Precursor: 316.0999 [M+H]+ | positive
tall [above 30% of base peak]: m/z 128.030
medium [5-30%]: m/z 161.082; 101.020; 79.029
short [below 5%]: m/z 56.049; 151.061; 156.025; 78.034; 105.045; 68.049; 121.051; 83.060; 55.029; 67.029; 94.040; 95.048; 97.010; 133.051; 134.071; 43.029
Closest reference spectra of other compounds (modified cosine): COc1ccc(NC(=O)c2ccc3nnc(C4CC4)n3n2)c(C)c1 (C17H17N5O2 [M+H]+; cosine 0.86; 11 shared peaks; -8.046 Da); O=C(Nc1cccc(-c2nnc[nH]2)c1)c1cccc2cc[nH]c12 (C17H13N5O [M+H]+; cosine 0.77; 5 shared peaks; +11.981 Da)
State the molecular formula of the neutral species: C15H11F2N5O
Can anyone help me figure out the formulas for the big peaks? 161.082 C8H9N4+; 156.025 C7H4F2NO+; 128.030 C6H4F2N+
Identify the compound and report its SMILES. O=C(Nc1ccc(F)c(F)c1)c1ccc2nnc(C3CC3)n2n1
MS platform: Orbitrap ID-X
Which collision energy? NCE 60
